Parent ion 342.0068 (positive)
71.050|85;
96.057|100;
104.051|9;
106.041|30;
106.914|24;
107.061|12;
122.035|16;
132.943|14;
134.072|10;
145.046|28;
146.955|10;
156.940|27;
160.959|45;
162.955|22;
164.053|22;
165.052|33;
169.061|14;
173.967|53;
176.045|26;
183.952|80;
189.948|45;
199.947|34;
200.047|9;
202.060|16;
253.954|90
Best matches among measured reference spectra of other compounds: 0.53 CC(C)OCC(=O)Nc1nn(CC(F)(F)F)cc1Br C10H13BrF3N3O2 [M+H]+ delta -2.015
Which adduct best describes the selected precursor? [M+H]+
Give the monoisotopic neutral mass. 340.9987
Give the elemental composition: C10H11BrF3N3O2
What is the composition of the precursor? C10H12BrF3N3O2+
Peak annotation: 253.954 C6H4BrF3N3+, 173.967 C4H5BrN3+, 71.050 C4H7O+
Structure, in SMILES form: O=C(Nc1nn(CC(F)(F)F)cc1Br)C1CCCO1
What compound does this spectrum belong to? (2R)-N-[4-bromo-1-(2,2,2-trifluoroethyl)-1H-pyrazol-3-yl]oxolane-2-carboxamide
MS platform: Bruker timsTOF Pro 2
Which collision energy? 60 eV
Collision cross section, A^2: 159.9
